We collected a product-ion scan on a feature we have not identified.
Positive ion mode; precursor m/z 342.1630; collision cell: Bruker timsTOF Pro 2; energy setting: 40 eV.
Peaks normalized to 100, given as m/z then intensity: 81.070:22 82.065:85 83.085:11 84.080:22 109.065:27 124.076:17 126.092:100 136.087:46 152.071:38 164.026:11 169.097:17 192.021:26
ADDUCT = [M+H]+
NEUTRAL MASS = 341.1551
PRECURSOR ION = C16H22F2N3O3+
FRAGMENTS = 136.087 C7H10N3+, 126.092 C7H12NO+, 82.065 C5H8N+
DIAGNOSTIC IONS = 84.080 = tetrahydropyridinium (piperidine type)
FORMULA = C16H21F2N3O3
RDBE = 7
GROUPS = amide; urea; benzene ring; piperidine; aryl fluoride
SMILES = NC(=O)CC1CCN(C(=O)NCCOc2ccc(F)cc2F)CC1
